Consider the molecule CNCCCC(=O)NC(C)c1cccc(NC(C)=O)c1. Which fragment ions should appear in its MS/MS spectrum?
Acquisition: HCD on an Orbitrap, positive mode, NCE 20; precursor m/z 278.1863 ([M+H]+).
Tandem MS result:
86.060 37 C4H8NO+
100.076 13 C5H10NO+
162.091 100 C10H12NO+
179.118 3 C10H15N2O+
247.144 24 C14H19N2O2+
278.186 39 C15H24N3O2+
